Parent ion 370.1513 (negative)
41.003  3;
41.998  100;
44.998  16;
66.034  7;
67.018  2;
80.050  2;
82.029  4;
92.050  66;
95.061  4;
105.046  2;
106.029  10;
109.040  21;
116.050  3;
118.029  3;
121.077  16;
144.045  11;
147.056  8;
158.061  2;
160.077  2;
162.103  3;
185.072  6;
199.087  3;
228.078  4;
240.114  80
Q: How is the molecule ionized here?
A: [M+HCOO]-
Q: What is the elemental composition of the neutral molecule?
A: C17H19N5O2
Q: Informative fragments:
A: 41.998 = cyanate
Q: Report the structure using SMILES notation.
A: Cn1cc(C2NC(=O)NC(C)=C2C(=O)Nc2ccccc2)c(C)n1
Q: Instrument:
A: Orbitrap ID-X
Q: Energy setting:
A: NCE 60
